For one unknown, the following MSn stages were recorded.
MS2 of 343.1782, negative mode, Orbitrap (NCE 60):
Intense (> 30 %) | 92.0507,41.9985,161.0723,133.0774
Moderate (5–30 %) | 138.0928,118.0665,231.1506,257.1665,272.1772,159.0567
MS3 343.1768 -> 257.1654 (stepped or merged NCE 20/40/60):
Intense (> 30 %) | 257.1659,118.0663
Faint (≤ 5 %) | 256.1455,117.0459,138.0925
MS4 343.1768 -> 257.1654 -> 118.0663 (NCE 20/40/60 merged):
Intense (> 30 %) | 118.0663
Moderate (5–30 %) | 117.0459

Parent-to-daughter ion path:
C18H23N4O3- -(C2H2N2O2)-> C16H21N2O- -(C8H13NO)-> C8H8N-
Which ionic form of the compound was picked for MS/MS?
[M-H]-
Which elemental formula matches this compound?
C18H24N4O3
Top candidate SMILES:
N1C(=O)NC(=O)C1(C)c1cccc(NC(=O)CCC2CCNCC2)c1
